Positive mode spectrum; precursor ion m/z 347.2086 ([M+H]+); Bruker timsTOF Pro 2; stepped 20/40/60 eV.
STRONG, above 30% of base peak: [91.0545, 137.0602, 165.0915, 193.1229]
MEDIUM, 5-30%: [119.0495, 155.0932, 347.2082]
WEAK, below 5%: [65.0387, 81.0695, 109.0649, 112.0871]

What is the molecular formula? C18H26N4O3. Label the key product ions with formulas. 193.1229 C12H17O2+, 165.0915 C10H13O2+, 137.0602 C8H9O2+, 119.0495 C8H7O+, 91.0545 C7H7+. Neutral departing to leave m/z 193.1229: C6H10N4O. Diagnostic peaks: 91.0545 = benzyl/tropylium. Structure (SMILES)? CCOc1ccc(C(C)NC(=O)c2c(C)nn(C)c2N)cc1OCC.
